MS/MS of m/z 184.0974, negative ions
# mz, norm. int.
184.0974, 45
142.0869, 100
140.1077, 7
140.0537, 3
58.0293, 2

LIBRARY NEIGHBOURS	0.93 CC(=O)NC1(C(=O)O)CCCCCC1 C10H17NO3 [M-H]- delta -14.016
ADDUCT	[M-H]-
FORMULA	C9H15NO3
RDBE	3
SMILES	CC(=O)NC(C(=O)O)C1CCCC1
INSTRUMENT	Orbitrap ID-X
COLLISION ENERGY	NCE 20%
